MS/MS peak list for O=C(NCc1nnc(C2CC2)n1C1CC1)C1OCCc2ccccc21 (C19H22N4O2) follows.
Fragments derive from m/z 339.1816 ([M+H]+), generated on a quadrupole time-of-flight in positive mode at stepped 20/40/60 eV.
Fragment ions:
| m/z | rel. int. | ion |
|---|---|---|
| 77.039 | 6 | C6H5+ |
| 79.054 | 6 | C6H7+ |
| 91.055 | 5 | C7H7+ |
| 103.055 | 5 | C8H7+ |
| 105.070 | 21 | C8H9+ |
| 115.055 | 6 | C9H7+ |
| 133.065 | 100 | C9H9O+ |
| 162.103 | 5 | C9H12N3+ |
| 339.182 | 57 | C19H23N4O2+ |
